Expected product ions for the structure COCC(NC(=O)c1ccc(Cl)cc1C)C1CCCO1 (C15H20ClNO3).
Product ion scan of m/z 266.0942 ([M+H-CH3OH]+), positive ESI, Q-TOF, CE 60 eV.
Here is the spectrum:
Dominant (>30%)	89.038	99.000	115.040	125.015
Intermediate (5-30%)	139.030
Collision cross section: 158.8
